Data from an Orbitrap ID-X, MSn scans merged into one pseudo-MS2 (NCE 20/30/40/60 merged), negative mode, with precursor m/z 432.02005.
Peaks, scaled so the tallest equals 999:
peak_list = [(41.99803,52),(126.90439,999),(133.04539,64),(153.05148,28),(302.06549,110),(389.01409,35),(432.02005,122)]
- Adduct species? [M-H]-
- What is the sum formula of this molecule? C18H16IN3O2
- Substructure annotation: amide, methoxy, aniline nitrogen, benzene ring, pyridine
- Canonical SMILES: COc1cccc(Nc2c(C(N)=O)cnc3c(C)cc(I)cc23)c1
